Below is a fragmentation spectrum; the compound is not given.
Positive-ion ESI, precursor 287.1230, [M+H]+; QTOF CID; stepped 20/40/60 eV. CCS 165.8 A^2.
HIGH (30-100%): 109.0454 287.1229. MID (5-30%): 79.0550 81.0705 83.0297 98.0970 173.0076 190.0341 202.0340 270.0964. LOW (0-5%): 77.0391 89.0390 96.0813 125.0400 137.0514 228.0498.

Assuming [M+H]+, what neutral mass results? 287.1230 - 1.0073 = 286.1157 Da.
Got 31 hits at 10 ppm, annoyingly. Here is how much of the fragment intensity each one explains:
C11H13F3N6 +1.2 ppm, 99%
C10H20F2N2O3S -1.9 ppm, 77%
C13H19FN2O2S +2.1 ppm, 100%
Consensus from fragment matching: C13H19FN2O2S (+2.1 ppm error, RDBE 5).
The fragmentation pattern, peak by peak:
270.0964 C13H17FNO2S+, loss of ammonia (H3N)
202.0340 C8H9FNO2S+, loss of C5H11N
190.0341 C7H9FNO2S+, loss of C6H11N
173.0076 C7H6FO2S+, loss of C6H14N2
109.0454 C7H6F+, loss of C6H14N2O2S; fluorobenzyl
98.0970 C6H12N+, loss of C7H8FNO2S
81.0705 C6H9+, loss of C7H11FN2O2S
This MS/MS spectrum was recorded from Cc1ccc(F)c(S(=O)(=O)NC2CCCC2CN)c1, which has the formula C13H19FN2O2S.
